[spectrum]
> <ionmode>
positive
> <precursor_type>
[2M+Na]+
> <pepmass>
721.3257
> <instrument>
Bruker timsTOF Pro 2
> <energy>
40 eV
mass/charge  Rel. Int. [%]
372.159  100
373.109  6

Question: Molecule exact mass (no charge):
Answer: 349.1685
Question: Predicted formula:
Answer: C15H23N7OS
